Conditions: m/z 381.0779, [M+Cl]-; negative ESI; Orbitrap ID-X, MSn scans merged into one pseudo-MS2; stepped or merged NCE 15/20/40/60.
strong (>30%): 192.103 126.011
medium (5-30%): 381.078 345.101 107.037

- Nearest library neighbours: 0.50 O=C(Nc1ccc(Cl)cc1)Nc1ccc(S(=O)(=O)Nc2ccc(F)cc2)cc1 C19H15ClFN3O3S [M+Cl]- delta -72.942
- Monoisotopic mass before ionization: 346.1084
- Possible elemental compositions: C18H19ClN2O3 (+0.2 ppm), C17H19N2O4P (+0.7 ppm), C12H20F2O9 (+2.8 ppm), C16H23FO3S2 (+3.6 ppm); 42 CHNOPSFCl formulas within 5 ppm
- What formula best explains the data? C18H19ClN2O3
- For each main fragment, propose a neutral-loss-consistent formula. 345.101 C18H18ClN2O3-, 192.103 C11H14NO2-, 126.011 C6H5ClN-
- Observed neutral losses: ClH (hydrogen chloride) to 345.101
- Compound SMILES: O=C(Nc1ccc(Cl)cc1)Nc1cccc(OCC2CCCO2)c1
